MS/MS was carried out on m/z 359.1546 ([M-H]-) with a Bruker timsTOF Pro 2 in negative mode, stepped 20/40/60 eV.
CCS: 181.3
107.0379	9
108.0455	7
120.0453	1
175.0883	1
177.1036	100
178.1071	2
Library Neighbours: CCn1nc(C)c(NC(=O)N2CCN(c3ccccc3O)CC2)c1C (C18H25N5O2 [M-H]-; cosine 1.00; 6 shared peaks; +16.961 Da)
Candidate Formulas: C18H24N4O2S (-0.3 ppm), C15H22F6N2O (-4.9 ppm), C9H23F2N8O3P (+5.5 ppm); 72 CHNOPSFCl formulas within 10 ppm
Formula: C18H24N4O2S
Name: N-[2-(5-ethyl-1,3-thiazol-2-yl)ethyl]-4-(2-hydroxyphenyl)piperazine-1-carboxamide
Smiles: CCc1cnc(CCNC(=O)N2CCN(c3ccccc3O)CC2)s1
